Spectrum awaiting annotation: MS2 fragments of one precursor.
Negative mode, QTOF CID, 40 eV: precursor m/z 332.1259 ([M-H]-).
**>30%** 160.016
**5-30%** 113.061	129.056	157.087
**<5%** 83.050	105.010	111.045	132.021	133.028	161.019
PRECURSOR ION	C16H18N3O5-
FORMULA	C16H19N3O5
SMILES	CCOC(=O)C1(C(=O)Nc2cnc3onc(C)c3c2)CCOCC1
